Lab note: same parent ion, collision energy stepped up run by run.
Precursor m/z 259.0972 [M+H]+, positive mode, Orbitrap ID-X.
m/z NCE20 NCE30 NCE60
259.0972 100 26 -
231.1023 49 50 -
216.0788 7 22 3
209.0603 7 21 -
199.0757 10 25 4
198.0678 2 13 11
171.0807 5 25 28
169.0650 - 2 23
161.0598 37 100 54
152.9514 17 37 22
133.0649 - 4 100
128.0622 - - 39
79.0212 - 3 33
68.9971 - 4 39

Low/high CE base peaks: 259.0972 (C15H15O4+) / 133.0649 (C9H9O+).
{"formula": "C15H14O4", "class": "Kavalactones", "np_class": "Shikimates and Phenylpropanoids > Styrylpyrones", "smiles": "COc1ccc(C=Cc2cc(OC)cc(=O)o2)cc1", "name": "Yangonin", "main_family": "Piperaceae"}
